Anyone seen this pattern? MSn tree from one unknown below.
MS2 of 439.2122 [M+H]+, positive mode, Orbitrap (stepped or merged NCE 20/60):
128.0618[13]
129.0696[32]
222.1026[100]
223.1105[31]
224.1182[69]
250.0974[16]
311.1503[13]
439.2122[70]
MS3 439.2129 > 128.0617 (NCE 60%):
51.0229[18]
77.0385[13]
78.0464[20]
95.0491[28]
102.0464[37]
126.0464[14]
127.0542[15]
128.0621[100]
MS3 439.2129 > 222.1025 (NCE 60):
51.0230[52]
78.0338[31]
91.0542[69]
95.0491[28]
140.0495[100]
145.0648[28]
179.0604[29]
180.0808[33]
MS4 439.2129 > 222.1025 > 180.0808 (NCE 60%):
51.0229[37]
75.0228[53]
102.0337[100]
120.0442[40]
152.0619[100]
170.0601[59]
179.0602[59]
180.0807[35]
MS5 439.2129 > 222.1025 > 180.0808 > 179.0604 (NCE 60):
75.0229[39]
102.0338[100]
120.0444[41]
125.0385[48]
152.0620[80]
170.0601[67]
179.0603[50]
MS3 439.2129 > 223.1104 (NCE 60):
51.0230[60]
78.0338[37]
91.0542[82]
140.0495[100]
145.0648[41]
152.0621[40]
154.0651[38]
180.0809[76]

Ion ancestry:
C27H27N4O2+ -(C17H19N4O2)-> C10H8+
C27H27N4O2+ -(C13H15NO2)-> C14H12N3+ -(CH2N2)-> C13H10N+
C27H27N4O2+ -(C13H14NO2)-> C14H13N3+
{"formula": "C27H26N4O2", "smiles": "c1cccc2c1CCC21CN(C(=O)c2cc(-c3ccccc3)nc3c2c(C)nn3C)CCO1"}
